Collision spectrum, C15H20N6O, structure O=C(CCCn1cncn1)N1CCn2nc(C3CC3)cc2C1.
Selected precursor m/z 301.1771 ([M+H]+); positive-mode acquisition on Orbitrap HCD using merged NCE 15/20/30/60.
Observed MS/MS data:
mass/charge | Relative
56.049 | 4
81.045 | 5
106.065 | 4
110.060 | 5
135.092 | 4
190.097 | 8
232.145 | 100
301.177 | 15
